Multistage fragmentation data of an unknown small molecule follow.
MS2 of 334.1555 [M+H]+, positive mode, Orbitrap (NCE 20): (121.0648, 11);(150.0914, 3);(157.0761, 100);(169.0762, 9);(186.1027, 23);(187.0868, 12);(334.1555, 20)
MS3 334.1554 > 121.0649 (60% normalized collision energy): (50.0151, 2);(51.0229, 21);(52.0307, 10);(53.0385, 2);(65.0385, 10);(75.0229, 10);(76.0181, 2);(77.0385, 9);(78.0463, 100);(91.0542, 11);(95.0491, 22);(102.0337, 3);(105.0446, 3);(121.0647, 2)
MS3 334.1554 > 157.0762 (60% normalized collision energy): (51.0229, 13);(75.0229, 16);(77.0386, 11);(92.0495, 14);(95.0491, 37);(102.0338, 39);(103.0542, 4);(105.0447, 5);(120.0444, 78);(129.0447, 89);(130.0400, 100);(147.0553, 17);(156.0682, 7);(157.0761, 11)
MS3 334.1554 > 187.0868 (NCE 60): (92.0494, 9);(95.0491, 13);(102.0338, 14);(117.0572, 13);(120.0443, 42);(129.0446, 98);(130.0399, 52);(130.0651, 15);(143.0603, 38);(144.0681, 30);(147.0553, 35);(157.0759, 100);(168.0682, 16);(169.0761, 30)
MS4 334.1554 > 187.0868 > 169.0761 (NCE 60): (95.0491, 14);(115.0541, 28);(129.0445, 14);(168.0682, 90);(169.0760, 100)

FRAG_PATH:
C20H20N3O2+ -(C12H11N3O)-> C8H9O+
C20H20N3O2+ -(C10H11NO2)-> C10H9N2+
Formula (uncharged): C20H19N3O2. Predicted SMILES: COc1ccc(CC(=O)N2CC(c3cnc4ccccc4n3)C2)cc1.
